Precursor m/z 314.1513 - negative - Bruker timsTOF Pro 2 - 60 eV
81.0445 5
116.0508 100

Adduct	[M-H]-
Formula	C17H21N3O3
Smiles	Cc1cc(C(=O)NCC2(O)CCOCC2)nn1-c1ccccc1
Name	N-[(4-hydroxyoxan-4-yl)methyl]-5-methyl-1-phenyl-1H-pyrazole-3-carboxamide
